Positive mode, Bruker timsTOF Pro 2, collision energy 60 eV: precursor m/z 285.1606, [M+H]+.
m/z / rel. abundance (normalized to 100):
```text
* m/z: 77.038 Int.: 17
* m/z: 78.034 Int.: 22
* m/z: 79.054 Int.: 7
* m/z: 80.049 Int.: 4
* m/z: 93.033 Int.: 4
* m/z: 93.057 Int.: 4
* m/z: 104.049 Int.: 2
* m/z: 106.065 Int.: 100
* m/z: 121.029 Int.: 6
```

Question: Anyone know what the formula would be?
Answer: C17H20N2O2
Question: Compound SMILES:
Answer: CC(C)Oc1ccc(C(=O)NCCc2cccnc2)cc1
